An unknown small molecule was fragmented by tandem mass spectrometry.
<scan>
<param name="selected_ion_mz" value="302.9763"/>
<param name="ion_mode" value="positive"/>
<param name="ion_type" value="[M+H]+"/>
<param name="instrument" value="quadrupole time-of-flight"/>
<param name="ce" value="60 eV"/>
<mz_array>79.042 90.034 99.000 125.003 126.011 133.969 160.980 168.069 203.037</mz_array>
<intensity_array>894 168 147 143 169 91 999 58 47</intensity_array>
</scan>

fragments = 126.011 C6H5ClN+, 90.034 C6H4N+, 79.042 C5H5N+
formula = C11H8Cl2N2O2S
rdbe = 8
groups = aniline nitrogen, sulfonamide, benzene ring, pyridine, aryl chloride
smiles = O=S(=O)(Nc1cccc(Cl)c1Cl)c1cccnc1
